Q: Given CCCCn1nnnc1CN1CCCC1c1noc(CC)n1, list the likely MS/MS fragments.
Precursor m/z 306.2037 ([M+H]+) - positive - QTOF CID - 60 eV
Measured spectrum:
#m/z (Th)	Relative intensity
124.088	100
70.066	93
82.066	48
95.061	45
78.035	35
83.062	35
180.114	29
109.076	27
97.077	13
68.050	11
107.061	10
80.050	10
84.081	9
151.088	8
94.066	3
125.072	3
